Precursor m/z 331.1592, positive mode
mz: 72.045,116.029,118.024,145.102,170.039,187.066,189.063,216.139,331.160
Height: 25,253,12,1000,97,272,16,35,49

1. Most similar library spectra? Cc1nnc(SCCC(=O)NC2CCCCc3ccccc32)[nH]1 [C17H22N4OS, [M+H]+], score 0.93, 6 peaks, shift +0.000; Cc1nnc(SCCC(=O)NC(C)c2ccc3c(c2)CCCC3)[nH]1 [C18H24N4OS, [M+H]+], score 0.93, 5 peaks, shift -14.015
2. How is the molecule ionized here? [M+H]+
3. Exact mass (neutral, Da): 330.1514
4. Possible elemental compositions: C17H22N4OS (+1.5 ppm), C14H29ClFO3P (-2.3 ppm), C11H24F2N4O3S (-5.4 ppm); 45 CHNOPSFCl formulas within 10 ppm
5. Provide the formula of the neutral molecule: C17H22N4OS
6. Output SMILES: Cc1ccc2c(c1)C(NC(=O)CCSc1nnc(C)[nH]1)C(C)C2
7. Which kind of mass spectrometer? Bruker timsTOF Pro 2
8. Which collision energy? 20 eV
9. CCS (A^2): 184.6
